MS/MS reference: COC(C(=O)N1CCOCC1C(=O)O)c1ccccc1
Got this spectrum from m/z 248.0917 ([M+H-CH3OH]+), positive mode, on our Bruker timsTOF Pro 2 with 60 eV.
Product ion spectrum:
130.066	999	C9H8N+
134.060	533	C8H8NO+
224.034	66
CCS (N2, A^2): 158.0
